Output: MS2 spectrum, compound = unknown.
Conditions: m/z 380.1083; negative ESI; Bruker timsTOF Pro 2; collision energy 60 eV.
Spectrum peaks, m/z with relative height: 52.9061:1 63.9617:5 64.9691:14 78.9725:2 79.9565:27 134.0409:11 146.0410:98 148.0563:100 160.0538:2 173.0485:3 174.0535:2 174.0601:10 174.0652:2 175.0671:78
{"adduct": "[M-H]-", "formula": "C17H20FN3O4S", "smiles": "O=C(O)C(Cc1c[nH]c2cc(F)ccc12)NS(=O)(=O)N1CC2CCC1C2"}
